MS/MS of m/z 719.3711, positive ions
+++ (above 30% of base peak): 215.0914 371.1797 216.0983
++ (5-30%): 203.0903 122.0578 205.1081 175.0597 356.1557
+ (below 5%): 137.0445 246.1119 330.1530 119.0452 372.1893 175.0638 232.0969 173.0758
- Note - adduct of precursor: [2M+Na]+
- Which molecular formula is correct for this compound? C16H24N6O3
- Best-matching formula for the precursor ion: C32H48N12NaO6+
- Compound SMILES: COC1CC(c2nc(C)n[nH]2)N(C(=O)COc2c(C)nn(C)c2C)C1
- Instrument: Bruker timsTOF Pro 2
- Which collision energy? 60 eV
- Collision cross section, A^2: 260.3
